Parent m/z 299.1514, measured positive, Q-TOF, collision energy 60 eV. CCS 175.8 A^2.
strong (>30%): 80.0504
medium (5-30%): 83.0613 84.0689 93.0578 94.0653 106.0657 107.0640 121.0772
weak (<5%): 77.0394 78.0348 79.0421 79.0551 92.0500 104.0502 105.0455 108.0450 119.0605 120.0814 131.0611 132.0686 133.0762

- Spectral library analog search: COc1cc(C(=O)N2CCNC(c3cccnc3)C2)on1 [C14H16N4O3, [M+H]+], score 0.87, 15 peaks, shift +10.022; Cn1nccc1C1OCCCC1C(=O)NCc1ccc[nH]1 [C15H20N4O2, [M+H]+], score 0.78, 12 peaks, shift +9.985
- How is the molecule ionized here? [M+H]+
- Top-ranked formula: C16H18N4O2
- Fragment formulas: 121.0772 C7H9N2+, 106.0657 C7H8N+, 94.0653 C6H8N+, 93.0578 C6H7N+, 84.0689 C4H8N2+, 83.0613 C4H7N2+, 80.0504 C5H6N+, 78.0348 C5H4N+
- Note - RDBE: 10
- Suggested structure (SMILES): O=C(c1cc(C2CC2)no1)N1CCNC(c2ccncc2)C1
